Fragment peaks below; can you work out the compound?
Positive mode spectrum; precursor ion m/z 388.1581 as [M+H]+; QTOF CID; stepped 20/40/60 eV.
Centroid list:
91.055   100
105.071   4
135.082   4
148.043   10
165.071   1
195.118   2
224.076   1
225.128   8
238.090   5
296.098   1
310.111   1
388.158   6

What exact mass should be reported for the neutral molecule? 387.1504
What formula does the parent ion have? C21H26NO4S+
Peak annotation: 238.090 C12H16NO2S+, 148.043 C5H10NO2S+, 91.055 C7H7+
Peak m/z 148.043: C5H10NO2S+
Q: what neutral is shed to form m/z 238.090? C9H10O2
Are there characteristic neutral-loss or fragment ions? 91.055 = benzyl/tropylium
Give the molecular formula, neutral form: C21H25NO4S
From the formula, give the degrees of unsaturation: 10
Annotated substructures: amide, benzene ring
Output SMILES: Cc1cccc(C)c1OCC(=O)N(Cc1ccccc1)C1CCS(=O)(=O)C1
